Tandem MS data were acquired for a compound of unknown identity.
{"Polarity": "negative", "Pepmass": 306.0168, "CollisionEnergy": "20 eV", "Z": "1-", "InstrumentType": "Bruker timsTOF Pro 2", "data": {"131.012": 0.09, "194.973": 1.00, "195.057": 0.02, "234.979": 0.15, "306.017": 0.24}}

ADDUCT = [M-H]-
NEUTRAL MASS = 307.0238
PRECURSOR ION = C10H7F3N3O3S-
FRAGMENTS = 194.973 C6H2F3O2S-; 131.012 C6H2F3-
FORMULA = C10H8F3N3O3S
RDBE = 7
GROUPS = sulfonamide, benzene ring, aryl fluoride
SMILES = c1(F)c(F)cc(S(=O)(=O)Nc2noc(CC)n2)cc1F
